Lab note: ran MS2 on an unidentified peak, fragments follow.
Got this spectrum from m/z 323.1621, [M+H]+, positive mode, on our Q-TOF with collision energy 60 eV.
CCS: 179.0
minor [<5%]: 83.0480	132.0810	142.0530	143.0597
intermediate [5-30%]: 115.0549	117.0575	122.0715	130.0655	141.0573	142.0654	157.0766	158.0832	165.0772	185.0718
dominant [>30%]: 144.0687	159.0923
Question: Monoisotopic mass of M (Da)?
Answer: 322.1542
Question: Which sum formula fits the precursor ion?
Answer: C17H19N6O+
Question: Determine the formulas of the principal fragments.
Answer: 185.0718 C11H9N2O+; 159.0923 C10H11N2+; 144.0687 C9H8N2+
Question: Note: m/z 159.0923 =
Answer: C10H11N2+
Question: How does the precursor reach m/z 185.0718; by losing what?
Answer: C6H10N4
Question: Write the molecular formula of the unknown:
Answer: C17H18N6O
Question: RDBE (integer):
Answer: 12
Question: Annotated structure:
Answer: C1CC(NC(=O)Nc2cc(C)cc3cccnc23)Cn2ncnc21
